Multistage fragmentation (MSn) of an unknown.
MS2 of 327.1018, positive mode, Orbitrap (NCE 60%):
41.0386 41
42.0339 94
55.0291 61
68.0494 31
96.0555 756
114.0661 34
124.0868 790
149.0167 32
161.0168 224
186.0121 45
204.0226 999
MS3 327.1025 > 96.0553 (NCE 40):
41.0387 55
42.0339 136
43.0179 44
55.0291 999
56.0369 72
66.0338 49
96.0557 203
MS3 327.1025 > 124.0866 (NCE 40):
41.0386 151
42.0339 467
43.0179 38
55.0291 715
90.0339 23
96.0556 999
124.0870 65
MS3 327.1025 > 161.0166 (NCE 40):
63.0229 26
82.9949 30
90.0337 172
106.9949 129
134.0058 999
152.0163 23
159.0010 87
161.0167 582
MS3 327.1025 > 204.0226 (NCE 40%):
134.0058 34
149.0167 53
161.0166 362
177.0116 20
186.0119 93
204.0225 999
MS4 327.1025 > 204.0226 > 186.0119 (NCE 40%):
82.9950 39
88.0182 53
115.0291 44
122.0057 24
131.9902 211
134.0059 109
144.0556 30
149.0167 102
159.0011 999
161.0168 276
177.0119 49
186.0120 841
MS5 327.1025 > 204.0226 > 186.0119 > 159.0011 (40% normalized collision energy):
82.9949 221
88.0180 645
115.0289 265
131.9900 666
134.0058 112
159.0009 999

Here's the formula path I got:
C15H15N6OS+ -(C11H9N3OS)-> C4H6N3+
C15H15N6OS+ -(C9H5N3OS)-> C6H10N3+
C15H15N6OS+ -(C6H9N3)-> C9H6N3OS+ -(H2O)-> C9H4N3S+ -(CHN)-> C8H3N2S+
- Adduct: [M+H]+
- Which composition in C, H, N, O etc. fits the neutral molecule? C15H14N6OS
- Output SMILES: CCn1nc(C)c(Cn2cnc3c(sc4ncccc43)c2=O)n1
